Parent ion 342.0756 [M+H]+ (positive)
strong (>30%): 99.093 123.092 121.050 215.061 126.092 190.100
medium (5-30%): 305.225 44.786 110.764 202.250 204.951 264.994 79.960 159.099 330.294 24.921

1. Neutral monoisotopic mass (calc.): 341.0682
2. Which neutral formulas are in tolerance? C13H15N3O6S (+0.5 ppm), C11H13Cl2N9 (+3.6 ppm), C11H14F3N3O4S (+7.7 ppm), C11H9F6N5O (-8.2 ppm), C15H17FNO3PS (+9.5 ppm); 96 CHNOPSFCl formulas within 10 ppm
3. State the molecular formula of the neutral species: C13H15N3O6S
4. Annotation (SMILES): CC(CNS(=O)(=O)c1ccc2[nH]c(=O)[nH]c(=O)c2c1)CC(=O)O
5. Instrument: Bruker timsTOF Pro 2
6. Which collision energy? 40 eV
7. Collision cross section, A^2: 184.0
